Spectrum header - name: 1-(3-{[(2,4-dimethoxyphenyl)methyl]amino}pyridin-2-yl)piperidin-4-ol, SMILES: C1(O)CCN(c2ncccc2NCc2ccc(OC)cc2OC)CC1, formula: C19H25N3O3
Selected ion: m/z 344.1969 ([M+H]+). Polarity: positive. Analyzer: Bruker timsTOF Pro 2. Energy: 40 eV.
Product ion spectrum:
LARGE (> 30 %)	121.0652 [C8H9O+], 151.0761 [C9H11O2+]
MEDIUM (5–30 %)	91.0544 [C7H7+]
SMALL (≤ 5 %)	77.0386 [C6H5+]
